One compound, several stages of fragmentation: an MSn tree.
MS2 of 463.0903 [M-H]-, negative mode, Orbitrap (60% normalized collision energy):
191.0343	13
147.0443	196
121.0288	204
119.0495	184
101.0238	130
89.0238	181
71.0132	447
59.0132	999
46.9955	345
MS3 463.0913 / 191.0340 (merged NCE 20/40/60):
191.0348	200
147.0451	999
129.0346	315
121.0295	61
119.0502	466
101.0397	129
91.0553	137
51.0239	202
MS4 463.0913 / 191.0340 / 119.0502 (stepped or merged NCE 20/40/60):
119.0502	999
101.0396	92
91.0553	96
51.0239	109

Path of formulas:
C18H23O12S-, minus C8H16O8S gives C10H7O4-, minus C2O3 gives C8H7O-
Question: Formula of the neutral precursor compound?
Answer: C18H24O12S
Question: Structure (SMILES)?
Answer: CSC(=O)OCC1=CC(O)C2C(C(=O)O)=COC(OC3OC(CO)C(O)C(O)C3O)C12
Question: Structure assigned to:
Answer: paederosidic acid
